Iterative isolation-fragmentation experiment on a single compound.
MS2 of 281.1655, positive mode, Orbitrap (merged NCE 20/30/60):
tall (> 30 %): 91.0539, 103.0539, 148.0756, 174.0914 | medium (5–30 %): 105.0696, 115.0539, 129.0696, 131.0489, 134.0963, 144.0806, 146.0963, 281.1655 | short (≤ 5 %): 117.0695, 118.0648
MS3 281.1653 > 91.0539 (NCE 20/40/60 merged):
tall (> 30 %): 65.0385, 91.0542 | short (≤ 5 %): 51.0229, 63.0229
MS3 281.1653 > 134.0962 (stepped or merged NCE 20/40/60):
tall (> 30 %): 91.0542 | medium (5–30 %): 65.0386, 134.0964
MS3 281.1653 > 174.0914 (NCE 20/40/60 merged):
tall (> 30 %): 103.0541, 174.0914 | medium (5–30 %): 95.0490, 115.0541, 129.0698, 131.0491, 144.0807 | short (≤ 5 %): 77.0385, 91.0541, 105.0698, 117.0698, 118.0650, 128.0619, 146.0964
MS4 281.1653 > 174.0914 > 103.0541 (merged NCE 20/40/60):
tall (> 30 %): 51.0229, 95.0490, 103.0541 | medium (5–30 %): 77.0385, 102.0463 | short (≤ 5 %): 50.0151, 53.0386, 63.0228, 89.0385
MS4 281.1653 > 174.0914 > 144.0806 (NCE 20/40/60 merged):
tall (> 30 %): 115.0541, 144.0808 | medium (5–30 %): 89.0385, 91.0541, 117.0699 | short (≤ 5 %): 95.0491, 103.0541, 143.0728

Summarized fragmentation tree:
C18H21N2O+ -(C11H14N2O)-> C7H7+
C18H21N2O+ -(C9H9NO)-> C9H12N+
C18H21N2O+ -(C7H9N)-> C11H12NO+ -(C3H5NO)-> C8H7+
C18H21N2O+ -(C7H9N)-> C11H12NO+ -(CH2O)-> C10H10N+
Ionization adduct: [M+H]+
What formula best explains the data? C18H20N2O
Connectivity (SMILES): C1c2ccccc2C1C(=O)N(CCN)Cc1ccccc1
